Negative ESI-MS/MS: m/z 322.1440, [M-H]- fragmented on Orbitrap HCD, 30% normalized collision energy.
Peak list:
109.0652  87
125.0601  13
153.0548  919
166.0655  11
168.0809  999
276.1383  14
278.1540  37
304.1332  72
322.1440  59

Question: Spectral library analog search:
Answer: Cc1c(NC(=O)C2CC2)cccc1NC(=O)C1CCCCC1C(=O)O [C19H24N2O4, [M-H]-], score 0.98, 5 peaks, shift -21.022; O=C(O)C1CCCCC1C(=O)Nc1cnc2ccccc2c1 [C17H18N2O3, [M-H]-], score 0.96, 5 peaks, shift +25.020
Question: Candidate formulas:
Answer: C8H21F4N7S (-0.8 ppm), C15H21F4NO2 (+1.3 ppm), C10H19F2N7O3 (-1.4 ppm), C20H21NO3 (-2.7 ppm), C13H26NO6P (+4.6 ppm); 19 CHNOPSFCl formulas within 5 ppm
Question: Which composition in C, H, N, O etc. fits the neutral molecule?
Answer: C20H21NO3
Question: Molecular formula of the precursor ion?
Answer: C20H20NO3-
Question: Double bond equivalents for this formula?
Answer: 11
Question: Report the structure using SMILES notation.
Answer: O=C(O)C1CCCCC1C(=O)Nc1ccccc1-c1ccccc1
